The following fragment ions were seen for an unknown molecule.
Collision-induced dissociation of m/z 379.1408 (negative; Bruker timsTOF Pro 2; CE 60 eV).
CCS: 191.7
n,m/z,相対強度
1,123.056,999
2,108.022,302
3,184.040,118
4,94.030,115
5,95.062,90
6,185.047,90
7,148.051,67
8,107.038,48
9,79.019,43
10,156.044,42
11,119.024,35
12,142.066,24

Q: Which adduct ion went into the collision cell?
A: [M-H]-
Q: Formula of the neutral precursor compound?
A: C20H20N4O4
Q: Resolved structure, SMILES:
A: COc1cccc(Oc2ncccc2CNC(=O)c2c(C)c(C)n[nH]c2=O)c1
